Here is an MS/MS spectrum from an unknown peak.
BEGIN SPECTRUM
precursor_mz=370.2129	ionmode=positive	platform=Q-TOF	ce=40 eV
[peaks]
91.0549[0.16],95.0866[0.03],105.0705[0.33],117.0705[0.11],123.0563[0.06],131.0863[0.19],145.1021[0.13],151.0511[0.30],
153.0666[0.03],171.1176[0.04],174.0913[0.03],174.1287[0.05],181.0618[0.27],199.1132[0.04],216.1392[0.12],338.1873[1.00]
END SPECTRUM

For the [M+H]+ case the neutral comes to 370.2129 - 1.0073 = 369.2056 Da.
Within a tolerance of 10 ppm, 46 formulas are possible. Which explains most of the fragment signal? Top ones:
C21H27N3O3 +1.0 ppm, 98%
C18H28FN3O4 -2.1 ppm, 62%
C16H28ClN7O +3.4 ppm, 87%
C15H28N7O2P +3.8 ppm, 89%
C14H24FN9O2 +5.2 ppm, 89%
Final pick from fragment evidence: C21H27N3O3, at +1.0 ppm, RDBE 10.
The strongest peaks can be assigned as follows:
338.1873 C20H24N3O2+, loss of methanol (CH4O)
216.1392 C14H18NO+, loss of C7H10N2O2
181.0618 C8H9N2O3+, loss of C13H19N
151.0511 C7H7N2O2+, loss of C14H21NO
145.1021 C11H13+, loss of C10H15N3O3
131.0863 C10H11+, loss of C11H17N3O3
117.0705 C9H9+, loss of C12H19N3O3
105.0705 C8H9+, loss of C13H19N3O3
91.0549 C7H7+, loss of C14H21N3O3
Fragments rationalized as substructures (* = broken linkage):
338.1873 *CCn1nc(C(=O)N2CCCC(C)(c3ccccc3)CC2)ccc1=O
216.1392 *C(=O)N1CCCC(C)(c2ccccc2)CC1
181.0618 *C(=O)c1ccc(=O)n(CCOC)n1
151.0511 *c1ccc(=O)n(CCOC)n1
Identified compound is 2-(2-methoxyethyl)-6-(4-methyl-4-phenylazepane-1-carbonyl)-2,3-dihydropyridazin-3-one; C21H27N3O3; COCCn1nc(C(=O)N2CCCC(C)(c3ccccc3)CC2)ccc1=O
